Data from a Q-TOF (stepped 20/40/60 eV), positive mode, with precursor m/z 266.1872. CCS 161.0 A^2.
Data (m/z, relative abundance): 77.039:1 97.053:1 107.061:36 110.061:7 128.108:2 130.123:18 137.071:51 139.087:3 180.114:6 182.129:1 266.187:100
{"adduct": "[M+H]+", "formula": "C14H23N3O2", "smiles": "CN(CCC1CCCO1)Cc1n[nH]c2c1COCC2"}
